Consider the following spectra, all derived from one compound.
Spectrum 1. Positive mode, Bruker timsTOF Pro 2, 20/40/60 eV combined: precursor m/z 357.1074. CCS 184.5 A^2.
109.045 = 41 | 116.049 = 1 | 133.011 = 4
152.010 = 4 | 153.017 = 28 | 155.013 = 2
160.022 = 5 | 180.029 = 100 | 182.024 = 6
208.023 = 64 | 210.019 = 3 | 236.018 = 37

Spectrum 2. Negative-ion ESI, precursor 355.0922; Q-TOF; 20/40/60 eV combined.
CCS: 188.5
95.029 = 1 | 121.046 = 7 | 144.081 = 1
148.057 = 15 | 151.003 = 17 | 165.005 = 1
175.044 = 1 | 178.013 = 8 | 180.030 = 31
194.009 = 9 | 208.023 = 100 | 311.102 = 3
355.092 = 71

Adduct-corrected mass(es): 356.1001 from 357.1074 as [M+H]+; 356.0995 from 355.0922 as [M-H]-.
Q: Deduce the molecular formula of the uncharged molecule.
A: C19H17FN2O2S
Q: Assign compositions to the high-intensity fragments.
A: from the [M-H]- precursor, 208.023 C10H7FNOS-; 194.009 C9H5FNOS-; 180.030 C9H7FNS-; 178.013 C9H5FNS-
Q: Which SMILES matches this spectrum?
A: CCc1ccc(NC(=O)Cn2c(-c3cccc(F)c3)csc2=O)cc1
